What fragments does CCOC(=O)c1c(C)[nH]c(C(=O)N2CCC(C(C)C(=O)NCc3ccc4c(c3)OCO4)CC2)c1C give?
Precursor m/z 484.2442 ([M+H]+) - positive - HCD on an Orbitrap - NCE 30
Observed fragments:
{[317.1507, 3] "C17H21N2O4+", [291.1703, 100] "C16H23N2O3+", [140.1064, 61] "C8H14NO+", [135.0437, 8] "C8H7O2+"}
